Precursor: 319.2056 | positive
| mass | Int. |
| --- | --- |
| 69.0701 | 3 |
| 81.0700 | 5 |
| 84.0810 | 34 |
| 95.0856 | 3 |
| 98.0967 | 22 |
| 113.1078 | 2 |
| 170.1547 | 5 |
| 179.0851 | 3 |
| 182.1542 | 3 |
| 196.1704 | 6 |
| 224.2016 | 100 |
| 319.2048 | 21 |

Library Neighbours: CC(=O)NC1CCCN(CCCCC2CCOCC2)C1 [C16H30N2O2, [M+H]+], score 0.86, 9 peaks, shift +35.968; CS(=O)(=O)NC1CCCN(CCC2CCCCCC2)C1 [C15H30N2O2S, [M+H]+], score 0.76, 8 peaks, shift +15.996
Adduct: [M+H]+
Formula: C15H30N2O3S
Smiles: CS(=O)(=O)NC1CCCN(CCCCC2CCOCC2)C1
Instrument: Bruker timsTOF Pro 2
Collision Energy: 40 eV
Ccs: 176.4
